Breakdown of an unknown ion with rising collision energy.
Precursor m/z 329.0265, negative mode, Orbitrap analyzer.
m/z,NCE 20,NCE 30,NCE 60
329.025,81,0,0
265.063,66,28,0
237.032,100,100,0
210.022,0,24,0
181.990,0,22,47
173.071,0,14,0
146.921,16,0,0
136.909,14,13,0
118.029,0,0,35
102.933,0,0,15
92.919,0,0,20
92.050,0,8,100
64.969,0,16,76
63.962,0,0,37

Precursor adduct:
[M-H]-
MolecularFormula:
C12H14N2O5S2
Which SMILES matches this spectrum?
O=C1CCS(=O)(=O)N1c1ccc(S(=O)(=O)NC2CC2)cc1
Substance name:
N-cyclopropyl-4-(1,1-dioxido-3-oxo-2-isothiazolidinyl)benzenesulfonamide
